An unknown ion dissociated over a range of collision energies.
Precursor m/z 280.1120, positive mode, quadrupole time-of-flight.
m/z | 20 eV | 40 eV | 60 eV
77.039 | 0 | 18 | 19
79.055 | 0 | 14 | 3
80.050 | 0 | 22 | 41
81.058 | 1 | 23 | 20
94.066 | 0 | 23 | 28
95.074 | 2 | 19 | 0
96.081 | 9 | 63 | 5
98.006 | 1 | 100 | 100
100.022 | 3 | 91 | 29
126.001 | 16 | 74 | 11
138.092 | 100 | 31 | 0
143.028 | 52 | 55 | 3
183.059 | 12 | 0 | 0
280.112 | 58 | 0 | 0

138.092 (C8H12NO+) is most intense at low collision energy but is overtaken by 98.006 (C4H4NS+) at high collision energy.
ADDUCT: [M+H]+
FRAGMENTS: 183.059 C8H11N2OS+, 143.028 C5H7N2OS+, 138.092 C8H12NO+, 126.001 C5H4NOS+, 100.022 C4H6NS+, 98.006 C4H4NS+, 96.081 C6H10N+, 95.074 C6H9N+
FORMULA: C13H17N3O2S
SMILES: CCC(NC(=O)c1cnc(C)s1)c1c(C)noc1C
